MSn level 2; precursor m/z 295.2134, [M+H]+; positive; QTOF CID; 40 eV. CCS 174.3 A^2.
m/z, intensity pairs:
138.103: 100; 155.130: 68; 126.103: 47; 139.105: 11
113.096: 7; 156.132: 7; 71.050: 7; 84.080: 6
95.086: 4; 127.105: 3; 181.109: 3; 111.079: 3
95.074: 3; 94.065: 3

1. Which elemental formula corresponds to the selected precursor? C15H27N4O2+
2. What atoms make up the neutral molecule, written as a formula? C15H26N4O2
3. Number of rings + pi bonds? 5
4. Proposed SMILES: CCC1OCCCC1C(=O)NCc1nnc(C(C)C)n1C
5. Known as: 2-ethyl-N-{[4-methyl-5-(propan-2-yl)-4H-1,2,4-triazol-3-yl]methyl}oxane-3-carboxamide
